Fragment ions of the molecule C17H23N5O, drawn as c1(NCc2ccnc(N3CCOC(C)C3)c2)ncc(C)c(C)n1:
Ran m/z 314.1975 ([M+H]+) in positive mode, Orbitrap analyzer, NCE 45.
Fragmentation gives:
strong (>30%): 121.075 [C7H9N2+] 132.068 [C8H8N2+] 133.076 [C8H9N2+] 134.083 [C8H10N2+] 191.117 [C11H15N2O+] 256.156 [C14H18N5+] 314.198 [C17H24N5O+]
medium (5-30%): 147.091 [C9H11N2+] 148.099 [C9H12N2+] 176.094 186.102 [C11H12N3+] 192.125
